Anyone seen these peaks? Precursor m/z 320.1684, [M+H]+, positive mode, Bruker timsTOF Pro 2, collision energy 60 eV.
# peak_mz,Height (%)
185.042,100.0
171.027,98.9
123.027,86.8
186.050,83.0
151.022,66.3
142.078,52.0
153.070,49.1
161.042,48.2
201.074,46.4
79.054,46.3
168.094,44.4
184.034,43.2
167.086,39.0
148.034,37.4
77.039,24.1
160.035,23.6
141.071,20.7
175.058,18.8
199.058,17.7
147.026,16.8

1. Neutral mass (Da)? 319.1606
2. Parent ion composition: C18H26NO2S+
3. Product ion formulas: 201.074 C13H13S+; 186.050 C12H10S+; 185.042 C12H9S+; 184.034 C12H8S+; 171.027 C11H7S+; 161.042 C10H9S+; 151.022 C8H7OS+; 123.027 C7H7S+
4. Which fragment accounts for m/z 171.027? C11H7S+
5. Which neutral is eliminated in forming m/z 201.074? C5H13NO2
6. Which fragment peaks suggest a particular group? 77.039 = phenyl
7. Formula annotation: C18H25NO2S
8. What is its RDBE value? 7
9. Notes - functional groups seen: amide, alcohol, thioether, benzene ring, piperidine
10. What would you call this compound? 1-[2-(cyclopentylsulfanyl)-5-methylbenzoyl]piperidin-4-ol
11. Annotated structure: Cc1ccc(SC2CCCC2)c(C(=O)N2CCC(O)CC2)c1
